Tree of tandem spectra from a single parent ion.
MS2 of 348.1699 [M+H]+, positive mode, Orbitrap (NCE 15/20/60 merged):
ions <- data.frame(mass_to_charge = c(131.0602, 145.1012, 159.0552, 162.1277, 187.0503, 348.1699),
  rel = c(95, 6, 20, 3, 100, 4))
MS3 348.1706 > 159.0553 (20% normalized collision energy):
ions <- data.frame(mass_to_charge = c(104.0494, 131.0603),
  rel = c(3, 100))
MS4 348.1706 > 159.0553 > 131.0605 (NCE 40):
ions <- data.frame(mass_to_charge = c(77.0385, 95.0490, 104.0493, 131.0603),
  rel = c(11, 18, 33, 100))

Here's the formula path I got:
C21H22N3O2+ -(C12H15NO)-> C9H7N2O+ -(CO)-> C8H7N2+
FORMULA	C21H21N3O2
SMILES	CC1(C)CN(C(=O)Cn2c(=O)cnc3ccccc32)C1c1ccccc1
